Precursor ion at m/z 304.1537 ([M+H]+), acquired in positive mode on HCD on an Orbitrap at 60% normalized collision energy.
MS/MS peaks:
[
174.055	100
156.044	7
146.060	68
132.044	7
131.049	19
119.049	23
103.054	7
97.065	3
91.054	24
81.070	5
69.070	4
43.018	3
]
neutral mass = 303.1471
precursor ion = C17H22NO4+
fragments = 174.055 C10H8NO2+; 146.060 C9H8NO+; 131.049 C9H7O+; 119.049 C8H7O+; 91.054 C7H7+
formula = C17H21NO4
rdbe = 8
groups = amide, methoxy, benzene ring, furan
smiles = COCc1c(C(=O)NC2(C)CCOCC2)oc2ccccc12
